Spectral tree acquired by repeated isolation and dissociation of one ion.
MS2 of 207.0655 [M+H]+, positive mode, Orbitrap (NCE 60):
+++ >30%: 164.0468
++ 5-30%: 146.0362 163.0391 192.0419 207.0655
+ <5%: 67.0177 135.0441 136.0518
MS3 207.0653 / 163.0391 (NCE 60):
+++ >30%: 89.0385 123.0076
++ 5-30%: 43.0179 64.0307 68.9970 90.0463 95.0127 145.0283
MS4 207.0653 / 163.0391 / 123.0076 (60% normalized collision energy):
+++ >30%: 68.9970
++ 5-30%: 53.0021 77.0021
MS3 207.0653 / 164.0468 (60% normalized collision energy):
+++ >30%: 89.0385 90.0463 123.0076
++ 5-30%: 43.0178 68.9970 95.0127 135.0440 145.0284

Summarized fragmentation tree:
C11H11O4+, minus C2H4O gives C9H7O3+, minus C3H4 gives C6H3O3+
C11H11O4+, minus C2H3O gives C9H8O3+
- Elemental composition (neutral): C11H10O4
- Compound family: Benzopyrans
- NP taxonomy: Polyketides > Chromanes
- Which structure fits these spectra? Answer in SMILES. COc1cc(O)c2c(=O)cc(C)oc2c1
- Name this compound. Eugenin
